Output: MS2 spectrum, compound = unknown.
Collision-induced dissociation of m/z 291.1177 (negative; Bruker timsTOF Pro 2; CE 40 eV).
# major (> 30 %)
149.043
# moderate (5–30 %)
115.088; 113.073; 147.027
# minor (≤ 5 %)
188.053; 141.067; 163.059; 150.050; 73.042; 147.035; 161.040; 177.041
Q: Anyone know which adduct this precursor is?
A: [M-H]-
Q: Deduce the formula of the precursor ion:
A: C15H19N2O2S-
Q: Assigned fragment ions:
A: 149.043 C9H9S-, 115.088 C5H11N2O-, 113.073 C5H9N2O-
Q: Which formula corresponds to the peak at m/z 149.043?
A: C9H9S-
Q: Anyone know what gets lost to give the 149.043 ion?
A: C6H10N2O2
Q: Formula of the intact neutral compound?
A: C15H20N2O2S
Q: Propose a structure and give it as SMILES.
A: Cc1ccc2c(c1)SC(C(=O)NCC(=O)NC(C)C)C2
